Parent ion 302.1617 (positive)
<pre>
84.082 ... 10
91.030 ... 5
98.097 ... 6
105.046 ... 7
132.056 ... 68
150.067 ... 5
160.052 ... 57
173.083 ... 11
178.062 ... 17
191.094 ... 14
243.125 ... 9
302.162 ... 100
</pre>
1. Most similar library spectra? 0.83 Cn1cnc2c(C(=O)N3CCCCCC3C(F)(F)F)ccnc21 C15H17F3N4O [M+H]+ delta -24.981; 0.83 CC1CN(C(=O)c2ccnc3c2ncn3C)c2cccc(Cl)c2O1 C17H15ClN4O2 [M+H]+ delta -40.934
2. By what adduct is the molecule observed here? [M+H]+
3. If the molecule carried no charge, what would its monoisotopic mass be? 301.1539
4. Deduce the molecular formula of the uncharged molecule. C15H19N5O2
5. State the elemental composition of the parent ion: C15H20N5O2+
6. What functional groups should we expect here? amide; lactam; pyridine; imidazole
7. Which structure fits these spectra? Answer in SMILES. CN(C(=O)c1ccnc2c1ncn2C)C1CCCCNC1=O
8. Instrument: Bruker timsTOF Pro 2
9. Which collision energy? 20/40/60 eV combined
10. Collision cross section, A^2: 167.3
